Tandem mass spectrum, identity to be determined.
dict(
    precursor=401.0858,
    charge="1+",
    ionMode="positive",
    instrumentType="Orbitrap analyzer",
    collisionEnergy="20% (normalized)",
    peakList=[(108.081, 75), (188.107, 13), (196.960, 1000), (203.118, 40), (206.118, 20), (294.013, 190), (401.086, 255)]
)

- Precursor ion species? [M+H]+
- Monoisotopic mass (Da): 400.0786
- Elemental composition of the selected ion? C20H22BrN2O2+
- Anyone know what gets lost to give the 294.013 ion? C7H9N
- Provide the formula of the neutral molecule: C20H21BrN2O2
- Inferred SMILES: Cc1ccc(Br)c(C(=O)N2CCC(C(=O)N(C)c3ccccc3)C2)c1
